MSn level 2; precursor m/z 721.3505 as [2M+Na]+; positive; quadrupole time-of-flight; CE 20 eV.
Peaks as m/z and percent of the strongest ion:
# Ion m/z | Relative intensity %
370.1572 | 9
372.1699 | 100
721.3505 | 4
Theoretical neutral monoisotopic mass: 349.1802
Q: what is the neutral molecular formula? C18H24FN3O3
State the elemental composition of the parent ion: C36H48F2N6NaO6+
